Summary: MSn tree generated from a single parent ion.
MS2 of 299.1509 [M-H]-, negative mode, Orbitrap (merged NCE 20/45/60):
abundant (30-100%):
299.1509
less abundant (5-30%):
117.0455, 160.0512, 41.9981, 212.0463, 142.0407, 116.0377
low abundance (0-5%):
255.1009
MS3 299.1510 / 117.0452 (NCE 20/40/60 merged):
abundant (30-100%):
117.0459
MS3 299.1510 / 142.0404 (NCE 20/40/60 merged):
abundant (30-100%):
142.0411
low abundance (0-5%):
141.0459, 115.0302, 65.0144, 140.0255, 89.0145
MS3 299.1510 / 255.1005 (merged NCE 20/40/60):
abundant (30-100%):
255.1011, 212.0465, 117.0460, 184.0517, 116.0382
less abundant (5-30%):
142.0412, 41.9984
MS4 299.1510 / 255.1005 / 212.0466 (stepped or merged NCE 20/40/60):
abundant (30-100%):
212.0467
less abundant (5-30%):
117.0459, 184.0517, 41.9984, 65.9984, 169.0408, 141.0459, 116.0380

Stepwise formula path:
C16H19N4O2-, minus C9H14N2O2 gives C7H5N2-
C16H19N4O2-, minus C8H15NO2 gives C8H4N3-
C16H19N4O2-, minus C2H6N gives C14H13N3O2-, minus C3H7 gives C11H6N3O2-
Q: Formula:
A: C16H20N4O2
Q: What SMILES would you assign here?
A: CC(C)CC1C(=O)NCCN1C(=O)c1cc2cnccc2[nH]1
